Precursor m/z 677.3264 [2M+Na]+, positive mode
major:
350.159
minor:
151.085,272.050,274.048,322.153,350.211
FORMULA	C17H21N5O2
FRAGMENTS	350.159 C17H21N5NaO2+
SMILES	Cc1c(CC(=O)N2CCCNC(=O)C2C)nnn1-c1ccccc1
INSTRUMENT	Bruker timsTOF Pro 2
COLLISION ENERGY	60 eV
CCS	247.2
